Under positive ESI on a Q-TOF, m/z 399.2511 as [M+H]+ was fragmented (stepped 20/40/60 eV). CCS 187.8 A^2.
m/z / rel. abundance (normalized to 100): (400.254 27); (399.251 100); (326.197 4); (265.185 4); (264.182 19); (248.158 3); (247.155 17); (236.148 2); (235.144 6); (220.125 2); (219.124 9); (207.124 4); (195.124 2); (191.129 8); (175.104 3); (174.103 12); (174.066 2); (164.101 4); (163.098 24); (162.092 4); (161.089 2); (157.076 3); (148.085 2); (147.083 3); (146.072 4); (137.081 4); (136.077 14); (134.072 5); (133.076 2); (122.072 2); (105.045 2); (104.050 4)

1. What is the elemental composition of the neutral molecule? C21H30N6O2
2. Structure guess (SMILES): COc1cc(C(C)NC2CCN(c3nc(C(=O)N(C)C)nc(C)c3C)C2)ccn1
3. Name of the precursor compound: 4-[(3R)-3-{[1-(2-methoxypyridin-4-yl)ethyl]amino}pyrrolidin-1-yl]-N,N,5,6-tetramethylpyrimidine-2-carboxamide
